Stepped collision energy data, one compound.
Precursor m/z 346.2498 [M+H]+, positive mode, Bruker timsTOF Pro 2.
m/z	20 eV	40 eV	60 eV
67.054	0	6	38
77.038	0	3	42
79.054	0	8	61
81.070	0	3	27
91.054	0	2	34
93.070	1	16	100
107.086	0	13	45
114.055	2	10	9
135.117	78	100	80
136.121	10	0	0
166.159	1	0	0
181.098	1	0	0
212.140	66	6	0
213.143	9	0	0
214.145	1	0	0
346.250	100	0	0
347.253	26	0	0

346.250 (C20H32N3O2+) dominates at low energy and 93.070 (C7H9+) at high energy.
Formula: C20H31N3O2
Smiles: C1C2CC3CC1C(N(C)C(=O)CCc1nc(C(C)(C)C)no1)C(C3)C2
